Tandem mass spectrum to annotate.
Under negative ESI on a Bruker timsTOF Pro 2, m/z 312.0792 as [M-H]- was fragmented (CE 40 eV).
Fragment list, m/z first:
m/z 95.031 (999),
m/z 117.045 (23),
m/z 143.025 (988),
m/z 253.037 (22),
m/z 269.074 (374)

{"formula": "C16H12FN3O3", "smiles": "COc1ccc(F)cc1C(=O)Nc1cccc(-c2nnco2)c1"}
